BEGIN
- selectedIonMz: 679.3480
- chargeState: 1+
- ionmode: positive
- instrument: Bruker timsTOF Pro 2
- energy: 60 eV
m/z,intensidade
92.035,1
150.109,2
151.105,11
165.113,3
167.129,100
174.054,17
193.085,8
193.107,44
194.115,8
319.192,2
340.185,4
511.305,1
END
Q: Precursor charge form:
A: [2M+H]+
Q: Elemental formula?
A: C18H21N5O2
Q: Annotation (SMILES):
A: COc1ccc2[nH]c(C(=O)N3CCC(c4nncn4C)CC3)cc2c1
Q: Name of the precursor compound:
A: 5-methoxy-2-[4-(4-methyl-4H-1,2,4-triazol-3-yl)piperidine-1-carbonyl]-1H-indole
